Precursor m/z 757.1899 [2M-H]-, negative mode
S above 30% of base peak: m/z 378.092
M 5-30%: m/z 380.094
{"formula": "C20H17N3O3S", "instrument": "Bruker timsTOF Pro 2", "collision_energy": "20 eV", "ccs": "255.4"}
